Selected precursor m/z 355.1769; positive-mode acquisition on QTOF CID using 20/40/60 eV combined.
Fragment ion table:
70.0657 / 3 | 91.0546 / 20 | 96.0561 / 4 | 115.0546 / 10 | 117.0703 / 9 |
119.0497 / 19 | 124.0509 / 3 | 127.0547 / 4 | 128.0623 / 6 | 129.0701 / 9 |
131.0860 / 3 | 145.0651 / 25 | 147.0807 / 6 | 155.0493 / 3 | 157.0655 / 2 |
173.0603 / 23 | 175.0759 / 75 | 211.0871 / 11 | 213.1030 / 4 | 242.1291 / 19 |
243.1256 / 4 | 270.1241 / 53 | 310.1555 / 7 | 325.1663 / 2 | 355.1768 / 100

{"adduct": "[M+H]+", "formula": "C19H22N4O3", "groups": "amide, benzene ring, pyrazole", "smiles": "O=C(Cn1cc(NC(=O)c2cccc(C3CCOC3)c2)cn1)NC1CC1"}
